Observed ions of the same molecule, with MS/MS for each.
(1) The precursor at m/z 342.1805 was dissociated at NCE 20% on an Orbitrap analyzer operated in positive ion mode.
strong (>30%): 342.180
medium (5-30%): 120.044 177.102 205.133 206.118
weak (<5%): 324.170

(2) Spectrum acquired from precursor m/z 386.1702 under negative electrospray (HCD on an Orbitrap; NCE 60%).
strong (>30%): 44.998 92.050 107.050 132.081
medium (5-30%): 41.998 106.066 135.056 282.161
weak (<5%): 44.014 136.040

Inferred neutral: 341.1732 from 342.1805 as [M+H]+, 341.1720 from 386.1702 as [M+HCOO]-
Which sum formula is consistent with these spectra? C19H23N3O3
Product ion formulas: from the [M+H]+ precursor, 206.118 C12H16NO2+; 205.133 C12H17N2O+; 177.102 C10H13N2O+; 120.044 C7H6NO+
Structure, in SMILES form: Cc1cccc(OCC(=O)NCCCNC(=O)c2ccc(C)nc2)c1
Assigned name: 6-Methyl-N-[3-(2-m-tolyloxy-acetylamino)-propyl]-nicotinamide
